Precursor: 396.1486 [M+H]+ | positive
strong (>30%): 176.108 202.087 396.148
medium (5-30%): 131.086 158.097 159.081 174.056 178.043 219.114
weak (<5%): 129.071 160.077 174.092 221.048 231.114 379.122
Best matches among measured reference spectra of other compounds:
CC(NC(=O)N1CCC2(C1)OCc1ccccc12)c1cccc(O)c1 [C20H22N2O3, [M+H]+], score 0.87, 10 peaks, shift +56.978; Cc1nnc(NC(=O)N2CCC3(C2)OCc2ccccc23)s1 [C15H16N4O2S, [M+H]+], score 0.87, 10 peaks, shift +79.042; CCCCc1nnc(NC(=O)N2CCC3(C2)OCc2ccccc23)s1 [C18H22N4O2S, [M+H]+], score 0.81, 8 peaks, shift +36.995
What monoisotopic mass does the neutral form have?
395.1401
Which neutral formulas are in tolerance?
C14H24Cl2FN7O (+2.5 ppm), C22H22ClN3O2 (+3.2 ppm), C12H20ClF2N9O2 (+4.2 ppm); 130 CHNOPSFCl formulas within 10 ppm
Formula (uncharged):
C22H22ClN3O2
Identify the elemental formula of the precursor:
C22H23ClN3O2+
Can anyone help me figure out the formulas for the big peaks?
202.087 C12H12NO2+; 178.043 C10H9ClN+; 176.108 C11H14NO+; 174.056 C10H8NO2+; 160.077 C10H10NO+; 159.081 C11H11O+; 158.097 C11H12N+; 131.086 C10H11+
Equivalents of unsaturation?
13
What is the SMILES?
O=C(NCCc1c[nH]c2cc(Cl)ccc12)N1CCC2(C1)OCc1ccccc12
MS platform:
Bruker timsTOF Pro 2
Collision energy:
20 eV
CCS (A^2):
191.2
